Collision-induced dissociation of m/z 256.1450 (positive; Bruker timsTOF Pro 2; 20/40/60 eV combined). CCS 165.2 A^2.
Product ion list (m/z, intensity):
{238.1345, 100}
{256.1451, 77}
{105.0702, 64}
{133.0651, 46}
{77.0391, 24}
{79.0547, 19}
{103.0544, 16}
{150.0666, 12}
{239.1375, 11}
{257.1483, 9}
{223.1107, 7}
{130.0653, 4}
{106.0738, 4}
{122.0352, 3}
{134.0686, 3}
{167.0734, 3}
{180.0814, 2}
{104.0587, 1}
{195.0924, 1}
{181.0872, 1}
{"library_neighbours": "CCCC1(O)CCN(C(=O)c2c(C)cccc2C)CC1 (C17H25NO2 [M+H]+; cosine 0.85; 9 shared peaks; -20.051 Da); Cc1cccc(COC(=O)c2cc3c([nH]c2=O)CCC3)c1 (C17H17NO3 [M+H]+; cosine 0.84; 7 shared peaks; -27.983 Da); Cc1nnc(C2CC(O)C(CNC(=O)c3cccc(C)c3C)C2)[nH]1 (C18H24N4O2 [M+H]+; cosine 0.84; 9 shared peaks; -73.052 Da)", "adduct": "[M+H]+", "neutral_mass": "255.1372", "candidate_formulas": "C15H17N3O (+2.2 ppm), C14H22ClNO (-5.0 ppm), C8H14FN9 (+8.2 ppm), C11H23ClFNO2 (-9.5 ppm); 11 CHNOPSFCl formulas within 10 ppm", "formula": "C15H17N3O", "neutral_losses": "H2O (water) to 238.1345", "rdbe": "9", "groups": "amide; benzene ring; pyrazole", "smiles": "Cc1ccc(C)c(C(=O)Nc2cc3n(n2)CCC3)c1"}
